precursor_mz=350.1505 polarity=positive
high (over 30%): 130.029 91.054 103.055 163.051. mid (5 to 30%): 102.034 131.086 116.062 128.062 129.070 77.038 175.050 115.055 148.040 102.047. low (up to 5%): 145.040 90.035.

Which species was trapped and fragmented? [M+H]+
Monoisotopic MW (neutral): 349.1426
Candidate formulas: C13H19N9OS (-0.3 ppm), C11H21FN7O3P (+1.3 ppm), C20H19N3O3 (+1.7 ppm), C13H24FN5OS2 (+7.4 ppm); 66 CHNOPSFCl formulas within 10 ppm
From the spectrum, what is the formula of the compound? C20H19N3O3
Which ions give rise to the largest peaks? 163.051 C8H7N2O2+; 131.086 C10H11+; 130.029 C8H4NO+; 128.062 C10H8+; 116.062 C9H8+; 103.055 C8H7+; 102.034 C7H4N+; 91.054 C7H7+
Can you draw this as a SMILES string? O=C(Cn1[nH]c(=O)c2ccccc2c1=O)NC1(c2ccccc2)CCC1
Instrument: Bruker timsTOF Pro 2
Collision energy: 60 eV
CCS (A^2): 250.4
